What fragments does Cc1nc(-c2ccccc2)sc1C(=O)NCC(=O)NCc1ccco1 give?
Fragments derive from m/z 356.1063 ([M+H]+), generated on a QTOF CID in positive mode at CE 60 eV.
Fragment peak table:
<mass_to_charge>70.995 77.039 98.990 104.050 121.011 123.007 174.038 176.052 202.033 231.059</mass_to_charge>
<rel>7 2 3 42 100 4 13 3 22 2</rel>
